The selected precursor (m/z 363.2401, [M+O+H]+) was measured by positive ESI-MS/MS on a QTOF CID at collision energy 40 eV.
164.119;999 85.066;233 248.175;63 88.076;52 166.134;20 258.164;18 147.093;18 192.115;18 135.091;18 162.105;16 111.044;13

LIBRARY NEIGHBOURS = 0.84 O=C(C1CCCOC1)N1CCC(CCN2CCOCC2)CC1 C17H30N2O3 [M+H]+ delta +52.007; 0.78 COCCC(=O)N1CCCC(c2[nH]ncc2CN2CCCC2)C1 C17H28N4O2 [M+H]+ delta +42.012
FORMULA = C19H30N4O2
FRAGMENTS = 248.175 C14H22N3O+; 164.119 C9H14N3+; 88.076 C4H10NO+; 85.066 C5H9O+
GROUPS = amide; tertiary amine; piperidine; pyrrolidine; pyrazole
SMILES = CC1CCOC1C(=O)N1CCCC(c2[nH]ncc2CN2CCCC2)C1
NAME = rac-1-[(2R,3S)-3-methyloxolane-2-carbonyl]-3-{4-[(pyrrolidin-1-yl)methyl]-1H-pyrazol-5-yl}piperidine
